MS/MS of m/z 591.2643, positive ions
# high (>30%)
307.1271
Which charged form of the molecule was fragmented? [2M+Na]+. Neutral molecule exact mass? 284.1372. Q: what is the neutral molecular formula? C13H20N2O5. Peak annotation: 307.1271 C13H20N2NaO5+. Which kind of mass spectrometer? Bruker timsTOF Pro 2. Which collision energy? 20 eV. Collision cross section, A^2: 242.8.
